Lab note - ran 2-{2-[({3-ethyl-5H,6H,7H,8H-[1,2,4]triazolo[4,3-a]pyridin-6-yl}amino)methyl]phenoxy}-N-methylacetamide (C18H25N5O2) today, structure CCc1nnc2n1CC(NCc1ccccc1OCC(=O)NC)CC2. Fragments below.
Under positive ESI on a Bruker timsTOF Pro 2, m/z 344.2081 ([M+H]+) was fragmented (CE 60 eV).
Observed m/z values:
MINOR (0-5%) at m/z 111.080 93.071 [C7H9+].
MODERATE (5-30%) at m/z 150.101 [C8H12N3+] 148.088 [C8H10N3+] 147.046 [C9H7O2+] 134.061 [C8H8NO+] 124.088 [C6H10N3+] 121.066 [C8H9O+] 120.047 119.051 [C8H7O+] 109.066 [C7H9O+] 79.055 [C6H7+] 77.040 [C6H5+] 72.046 [C3H6NO+].
MAJOR (30-100%) at m/z 107.050 [C7H7O+] 91.055 [C7H7+].
Collision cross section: 178.1
